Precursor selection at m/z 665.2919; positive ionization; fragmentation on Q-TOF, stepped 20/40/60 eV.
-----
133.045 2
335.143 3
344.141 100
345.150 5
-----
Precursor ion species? [2M+Na]+
So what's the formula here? C16H23N3O2S
Functional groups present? amide, tertiary amine, piperidine, pyrrolidine, thiophene
Structural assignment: NC(=O)C1CCN(CC(=O)N2CCCC2c2ccsc2)CC1
